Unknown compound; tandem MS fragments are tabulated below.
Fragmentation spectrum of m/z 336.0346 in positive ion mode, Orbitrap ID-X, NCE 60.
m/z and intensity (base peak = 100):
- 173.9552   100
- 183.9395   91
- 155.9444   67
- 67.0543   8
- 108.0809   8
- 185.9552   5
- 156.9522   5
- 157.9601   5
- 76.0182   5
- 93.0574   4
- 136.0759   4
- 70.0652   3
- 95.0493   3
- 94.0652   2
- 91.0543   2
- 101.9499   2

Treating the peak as [M+H]+ leaves a neutral of 336.0346 - 1.0073 = 335.0273 Da.
Elemental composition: C14H14BrN3O2, +1.1 ppm, RDBE 9.
Peak-by-peak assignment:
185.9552 C6H5BrNO+, loss of C8H10N2O
183.9395 C6H3BrNO+, loss of C8H12N2O
157.9601 C5H5BrN+, loss of C9H10N2O2
156.9522 C5H4BrN+, loss of C9H11N2O2
155.9444 C5H3BrN+, loss of C9H12N2O2
136.0759 C8H10NO+, loss of C6H5BrN2O
108.0809 C7H10N+, loss of C7H5BrN2O2
93.0574 C6H7N+, loss of C8H8BrN2O2
76.0182 C5H2N+, loss of C9H13BrN2O2
Fragments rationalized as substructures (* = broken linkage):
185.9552 *C(=O)c1cncc(Br)c1
183.9395 *C(=O)c1cncc(Br)c1
157.9601 *c1cncc(Br)c1
156.9522 *c1cncc(Br)c1
Verdict: 3-bromo-5-[2-(3-methyl-1,2-oxazol-5-yl)pyrrolidine-1-carbonyl]pyridine, formula C14H14BrN3O2, SMILES O=C(c1cncc(Br)c1)N1CCCC1c1cc(C)no1.
Remember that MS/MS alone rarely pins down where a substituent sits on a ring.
